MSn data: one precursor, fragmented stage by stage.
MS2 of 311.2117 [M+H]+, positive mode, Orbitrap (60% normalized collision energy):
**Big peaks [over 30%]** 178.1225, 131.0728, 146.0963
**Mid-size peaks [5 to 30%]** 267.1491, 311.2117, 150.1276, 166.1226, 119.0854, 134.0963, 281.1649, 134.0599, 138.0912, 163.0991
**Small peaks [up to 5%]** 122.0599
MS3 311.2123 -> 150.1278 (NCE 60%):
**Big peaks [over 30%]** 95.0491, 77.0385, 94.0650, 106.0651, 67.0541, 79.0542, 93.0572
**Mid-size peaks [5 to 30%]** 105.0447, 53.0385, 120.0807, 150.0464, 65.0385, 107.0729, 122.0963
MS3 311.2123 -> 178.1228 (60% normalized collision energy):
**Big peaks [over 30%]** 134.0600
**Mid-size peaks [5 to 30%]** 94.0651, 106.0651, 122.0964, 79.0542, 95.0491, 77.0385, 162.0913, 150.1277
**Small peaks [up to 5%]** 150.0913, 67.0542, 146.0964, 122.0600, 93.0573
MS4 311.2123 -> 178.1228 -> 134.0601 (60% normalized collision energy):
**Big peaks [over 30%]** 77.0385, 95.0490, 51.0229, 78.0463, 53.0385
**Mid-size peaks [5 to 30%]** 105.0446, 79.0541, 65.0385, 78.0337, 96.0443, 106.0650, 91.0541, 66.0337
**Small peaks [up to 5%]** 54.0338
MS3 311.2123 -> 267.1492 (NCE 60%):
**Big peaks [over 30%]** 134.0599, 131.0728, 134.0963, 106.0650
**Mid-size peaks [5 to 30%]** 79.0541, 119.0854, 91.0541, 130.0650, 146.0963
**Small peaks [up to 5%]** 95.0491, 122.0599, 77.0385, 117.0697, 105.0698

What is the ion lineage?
C20H27N2O+ -(C10H11NO)-> C10H16N+
C20H27N2O+ -(C3H8)-> C17H19N2O+
Q: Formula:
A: C20H26N2O
Q: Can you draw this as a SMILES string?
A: CCN(CC)c1ccc(C=Nc2c(C)cc(C)cc2C)c(O)c1
